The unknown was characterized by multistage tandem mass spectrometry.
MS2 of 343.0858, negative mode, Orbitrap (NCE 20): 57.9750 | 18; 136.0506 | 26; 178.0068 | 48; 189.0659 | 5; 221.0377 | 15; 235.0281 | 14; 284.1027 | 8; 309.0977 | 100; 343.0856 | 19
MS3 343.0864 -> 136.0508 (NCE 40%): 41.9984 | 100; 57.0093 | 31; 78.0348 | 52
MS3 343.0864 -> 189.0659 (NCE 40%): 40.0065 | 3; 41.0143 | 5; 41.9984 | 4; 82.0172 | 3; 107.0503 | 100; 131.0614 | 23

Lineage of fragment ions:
C16H15N4O3S- -(C10H9NO2S)-> C6H6N3O-
Adduct	[M-H]-
Formula	C16H16N4O3S
Smiles	Cc1cccc(OCC(=O)NC(=S)NNC(=O)c2ccncc2)c1
